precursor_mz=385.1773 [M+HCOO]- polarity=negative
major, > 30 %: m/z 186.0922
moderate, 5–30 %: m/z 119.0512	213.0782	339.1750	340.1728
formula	C20H24N2O3
fragments	186.0922 C12H12NO-, 119.0512 C8H7O-
smiles	O=C(CCCNC(=O)C1CC1)NC(c1cc2ccccc2o1)C1CC1
instrument	Bruker timsTOF Pro 2
collision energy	40 eV
ccs	199.8
